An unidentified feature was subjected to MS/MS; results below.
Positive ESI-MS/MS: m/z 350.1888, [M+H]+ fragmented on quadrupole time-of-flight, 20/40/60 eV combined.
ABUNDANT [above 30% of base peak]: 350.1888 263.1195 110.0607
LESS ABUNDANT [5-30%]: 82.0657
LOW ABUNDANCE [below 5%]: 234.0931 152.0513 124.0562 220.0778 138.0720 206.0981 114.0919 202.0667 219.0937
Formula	C18H24FN3O3
Smiles	CN(C(=O)C1CC(=O)N(CCN2CCOCC2)C1)c1ccc(F)cc1
